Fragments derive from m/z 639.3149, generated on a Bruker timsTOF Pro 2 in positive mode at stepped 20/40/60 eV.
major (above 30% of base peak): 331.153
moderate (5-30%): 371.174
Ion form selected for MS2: [2M+Na]+
Provide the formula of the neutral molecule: C18H20N4O
Exercise: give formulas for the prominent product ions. 331.153 C18H20N4NaO+
